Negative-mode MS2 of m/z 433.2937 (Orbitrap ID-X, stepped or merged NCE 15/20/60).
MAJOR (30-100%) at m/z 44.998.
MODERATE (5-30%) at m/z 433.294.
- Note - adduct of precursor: [M+HCOO]-
- Write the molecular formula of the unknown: C21H36N6O
- Calculate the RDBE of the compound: 7
- Contained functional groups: tertiary amine; urea; pyridine; piperidine
- Candidate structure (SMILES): CN(C)CCN1CCC(NC(=O)NCC2CCN(c3ccncc3)CC2)CC1
